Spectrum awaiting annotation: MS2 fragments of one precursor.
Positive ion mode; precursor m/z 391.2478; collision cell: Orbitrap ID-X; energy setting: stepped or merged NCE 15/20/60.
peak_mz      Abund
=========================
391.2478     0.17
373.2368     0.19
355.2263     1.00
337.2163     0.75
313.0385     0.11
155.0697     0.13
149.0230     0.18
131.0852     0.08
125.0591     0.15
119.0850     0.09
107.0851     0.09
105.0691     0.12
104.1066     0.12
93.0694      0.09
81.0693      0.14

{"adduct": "[M+H]+", "formula": "C23H34O5", "name": "Periplogenin", "smiles": "CC12CCC(O)CC1(O)CCC1C2CCC2(C)C(C3=CC(=O)OC3)CCC12O"}
